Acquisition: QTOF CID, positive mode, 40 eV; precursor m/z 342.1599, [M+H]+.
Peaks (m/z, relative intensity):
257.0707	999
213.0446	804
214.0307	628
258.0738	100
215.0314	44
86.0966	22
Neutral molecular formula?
C14H23N5O3S
Translate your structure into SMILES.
CN1CCN(C(=O)c2cc3n(n2)CCN(C)S3(=O)=O)C(C)(C)C1
